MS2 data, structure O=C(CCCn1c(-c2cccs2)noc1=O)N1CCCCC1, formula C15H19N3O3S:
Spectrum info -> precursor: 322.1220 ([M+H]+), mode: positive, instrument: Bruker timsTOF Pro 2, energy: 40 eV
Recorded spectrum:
{"mz": 165.0485, "i": 0.26} <C8H9N2S+>;{"mz": 154.1230, "i": 1.00} <C9H16NO+>;{"mz": 148.0218, "i": 0.02};{"mz": 136.0218, "i": 0.05};{"mz": 124.0090, "i": 0.03} <C5H4N2S+>;{"mz": 123.0015, "i": 0.04} <C5H3N2S+>;{"mz": 112.0761, "i": 0.16} <C6H10NO+>;{"mz": 98.0064, "i": 0.07};{"mz": 86.0968, "i": 0.13} <C5H12N+>;{"mz": 69.0705, "i": 0.03} <C5H9+>
Ion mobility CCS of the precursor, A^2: 173.7
